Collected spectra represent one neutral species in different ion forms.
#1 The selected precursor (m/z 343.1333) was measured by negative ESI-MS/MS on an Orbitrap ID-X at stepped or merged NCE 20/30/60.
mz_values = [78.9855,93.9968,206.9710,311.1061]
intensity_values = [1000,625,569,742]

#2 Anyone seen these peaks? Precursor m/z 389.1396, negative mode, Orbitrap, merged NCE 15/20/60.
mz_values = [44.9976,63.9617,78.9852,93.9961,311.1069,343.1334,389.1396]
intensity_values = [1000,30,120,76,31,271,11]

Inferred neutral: 344.1406 from 343.1333 as [M-H]-; 344.1414 from 389.1396 as [M+HCOO]-
Top-ranked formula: C15H24N2O5S. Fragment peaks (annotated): from the [M-H]- precursor, 311.1061 C14H19N2O4S-, 93.9968 CH4NO2S-, 78.9855 CH3O2S-. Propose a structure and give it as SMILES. COC1(CNC(=O)c2cc(C)oc2C)CCN(S(C)(=O)=O)CC1.
